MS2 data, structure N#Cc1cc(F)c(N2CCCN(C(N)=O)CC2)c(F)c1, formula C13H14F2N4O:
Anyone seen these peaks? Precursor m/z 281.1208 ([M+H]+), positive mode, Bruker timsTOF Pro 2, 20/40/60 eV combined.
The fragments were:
100.0183 61 C7H2N+
120.0243 54 C7H3FN+
134.0399 36 C8H5FN+
153.0262 43 C7H3F2N2+
167.0419 239 C8H5F2N2+
181.0578 244 C9H7F2N2+
195.0736 112 C10H9F2N2+
235.0920 49 C12H11F2N3+
236.0637 318 C11H8F2N3O+
236.0999 255 C12H12F2N3+
238.1149 999 C12H14F2N3+
264.0943 578 C13H12F2N3O+
Ion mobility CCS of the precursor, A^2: 188.1
